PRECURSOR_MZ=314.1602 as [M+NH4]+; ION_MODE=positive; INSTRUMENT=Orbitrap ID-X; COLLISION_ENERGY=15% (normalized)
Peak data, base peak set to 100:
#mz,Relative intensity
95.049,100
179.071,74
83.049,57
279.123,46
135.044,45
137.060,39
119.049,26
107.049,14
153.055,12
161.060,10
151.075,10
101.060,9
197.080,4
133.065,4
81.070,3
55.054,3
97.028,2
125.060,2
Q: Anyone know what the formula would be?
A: C15H20O6
Q: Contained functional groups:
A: ester; lactone; alcohol
Q: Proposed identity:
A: Phomopsolide B
Q: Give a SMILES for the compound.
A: CC=C(C)C(=O)OC1C=CC(=O)OC1C=CC(O)C(C)O
Q: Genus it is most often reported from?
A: Phomopsis
